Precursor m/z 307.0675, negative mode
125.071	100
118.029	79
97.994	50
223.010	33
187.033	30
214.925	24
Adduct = [M-H]-
Formula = C15H17ClN2OS
Smiles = CCCCC(=O)Nc1ncc(Cc2ccccc2Cl)s1
Instrument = Orbitrap ID-X
Collision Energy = NCE 45
